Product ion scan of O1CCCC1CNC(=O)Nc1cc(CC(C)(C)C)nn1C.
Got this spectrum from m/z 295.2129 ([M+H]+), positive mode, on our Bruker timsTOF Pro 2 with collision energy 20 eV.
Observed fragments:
102.0919 5 C5H12NO+
168.1505 18 C9H18N3+
194.1301 100 C10H16N3O+
295.2137 91 C15H27N4O2+
